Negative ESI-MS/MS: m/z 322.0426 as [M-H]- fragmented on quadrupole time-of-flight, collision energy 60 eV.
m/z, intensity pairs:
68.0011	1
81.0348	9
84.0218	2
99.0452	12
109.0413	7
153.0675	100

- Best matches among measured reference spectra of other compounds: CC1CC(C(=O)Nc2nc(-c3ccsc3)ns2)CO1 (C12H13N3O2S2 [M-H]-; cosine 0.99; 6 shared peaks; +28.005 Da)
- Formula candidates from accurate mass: C14H14ClN3O2S (+1.1 ppm), C20H6FN3O (+1.2 ppm), C10H4F3N9O (+2.4 ppm); 84 CHNOPSFCl formulas within 10 ppm
- Formula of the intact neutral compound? C14H14ClN3O2S
- Which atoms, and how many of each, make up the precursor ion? C14H13ClN3O2S-
- Assigned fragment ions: 99.0452 C5H7O2-; 81.0348 C5H5O-
- Enter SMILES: CC1CC(C(=O)Nc2nnc(-c3ccccc3Cl)s2)CO1
